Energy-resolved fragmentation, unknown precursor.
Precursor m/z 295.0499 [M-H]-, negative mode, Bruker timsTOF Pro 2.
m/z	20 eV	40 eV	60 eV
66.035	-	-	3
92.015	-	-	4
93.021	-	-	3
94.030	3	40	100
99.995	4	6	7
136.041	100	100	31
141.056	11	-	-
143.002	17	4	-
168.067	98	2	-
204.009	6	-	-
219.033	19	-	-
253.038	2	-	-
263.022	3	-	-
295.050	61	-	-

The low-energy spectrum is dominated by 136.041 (C7H6NO2-), the high-energy spectrum by 94.030 (C5H4NO-).
1. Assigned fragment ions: 219.033 C11H8ClN2O-, 168.067 C8H10NO3-, 143.002 C5H4ClN2O-, 141.056 C7H9O3-, 136.041 C7H6NO2-, 94.030 C5H4NO-
2. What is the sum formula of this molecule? C13H13ClN2O4
3. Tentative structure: COC(=O)c1cc(CNC(=O)c2cc(Cl)c[nH]2)oc1C
